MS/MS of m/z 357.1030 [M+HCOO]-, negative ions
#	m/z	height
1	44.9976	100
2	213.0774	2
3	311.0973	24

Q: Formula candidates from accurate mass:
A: C17H22Cl2O (+0.1 ppm), C16H16N4OS (+1.0 ppm), C13H14F6N2 (-4.2 ppm); 23 CHNOPSFCl formulas within 5 ppm
Q: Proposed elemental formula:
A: C16H16N4OS
Q: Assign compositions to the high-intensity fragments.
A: 311.0973 C16H15N4OS-
Q: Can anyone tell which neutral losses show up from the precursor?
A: CH2O2 (formic acid from the adduct) to 311.0973
Q: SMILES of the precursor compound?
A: s1cccc1CC(=O)NCc1ccnc(-c2cnn(C)c2)c1
Q: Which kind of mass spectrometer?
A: Orbitrap ID-X
Q: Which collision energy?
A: NCE 15%
